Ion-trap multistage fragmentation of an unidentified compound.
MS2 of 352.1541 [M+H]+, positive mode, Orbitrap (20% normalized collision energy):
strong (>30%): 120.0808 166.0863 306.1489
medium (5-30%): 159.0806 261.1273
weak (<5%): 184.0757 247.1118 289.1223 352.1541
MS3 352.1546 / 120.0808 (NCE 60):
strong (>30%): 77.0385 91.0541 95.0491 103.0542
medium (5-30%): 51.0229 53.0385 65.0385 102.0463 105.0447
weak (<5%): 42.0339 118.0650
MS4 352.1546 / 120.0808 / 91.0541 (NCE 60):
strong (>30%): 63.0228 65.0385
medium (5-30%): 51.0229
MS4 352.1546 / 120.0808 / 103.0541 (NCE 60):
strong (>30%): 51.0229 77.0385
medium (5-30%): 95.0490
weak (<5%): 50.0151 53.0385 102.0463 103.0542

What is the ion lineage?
C21H22NO4+, minus C13H12O4 gives C8H10N+, minus CH3N gives C7H7+
C21H22NO4+, minus C13H12O4 gives C8H10N+, minus H3N gives C8H7+
Molecular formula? C21H21NO4
What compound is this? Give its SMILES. Cc1cc2occ(CC(=O)NC(Cc3ccccc3)C(=O)O)c2cc1C
